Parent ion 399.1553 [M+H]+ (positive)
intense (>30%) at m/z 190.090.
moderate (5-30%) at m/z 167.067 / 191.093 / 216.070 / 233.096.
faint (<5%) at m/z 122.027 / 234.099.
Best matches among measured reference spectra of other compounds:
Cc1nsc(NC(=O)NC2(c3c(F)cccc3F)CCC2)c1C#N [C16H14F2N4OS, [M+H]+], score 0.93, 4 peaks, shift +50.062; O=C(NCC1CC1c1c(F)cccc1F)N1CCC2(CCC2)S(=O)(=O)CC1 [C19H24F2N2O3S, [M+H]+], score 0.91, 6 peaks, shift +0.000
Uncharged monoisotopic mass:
398.1476
Formula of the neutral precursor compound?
C19H24F2N2O3S
Annotation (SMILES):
O=C(NC1CCCc2c(F)cc(F)cc21)N1CCC2(CCC2)S(=O)(=O)CC1
Instrument:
Bruker timsTOF Pro 2
Which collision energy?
20 eV
CCS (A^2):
187.7
